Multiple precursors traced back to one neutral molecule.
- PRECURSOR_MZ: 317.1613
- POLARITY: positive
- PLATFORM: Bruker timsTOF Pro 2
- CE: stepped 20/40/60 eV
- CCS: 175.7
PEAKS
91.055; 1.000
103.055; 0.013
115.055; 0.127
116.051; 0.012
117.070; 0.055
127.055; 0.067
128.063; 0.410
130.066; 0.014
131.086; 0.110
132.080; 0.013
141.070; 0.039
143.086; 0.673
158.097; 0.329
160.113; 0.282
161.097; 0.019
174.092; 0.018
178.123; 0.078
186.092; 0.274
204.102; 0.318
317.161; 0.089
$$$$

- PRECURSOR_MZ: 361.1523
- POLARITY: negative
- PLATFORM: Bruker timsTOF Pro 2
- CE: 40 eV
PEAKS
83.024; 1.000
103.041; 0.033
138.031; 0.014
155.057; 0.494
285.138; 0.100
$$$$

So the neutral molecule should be 316.1540 from 317.1613 as [M+H]+; 316.1541 from 361.1523 as [M+HCOO]-.
What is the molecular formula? C16H20N4O3
Fragmentation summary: from the [M+H]+ precursor, 204.102 C12H14NO2+; 158.097 C11H12N+; 143.086 C11H11+; 128.063 C10H8+; 91.055 C7H7+
Identify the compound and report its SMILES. Cc1nonc1CNC(=O)N1CCC(CO)(c2ccccc2)C1
